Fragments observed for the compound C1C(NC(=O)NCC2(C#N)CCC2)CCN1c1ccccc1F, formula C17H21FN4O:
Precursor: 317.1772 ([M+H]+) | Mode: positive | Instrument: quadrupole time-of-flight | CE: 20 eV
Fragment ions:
164.088 : 0.19 C10H11FN+;
181.114 : 1.00 C10H14FN2+;
206.130 : 0.07 C11H16N3O+;
207.094 : 0.10 C11H12FN2O+;
317.178 : 0.53 C17H22FN4O+
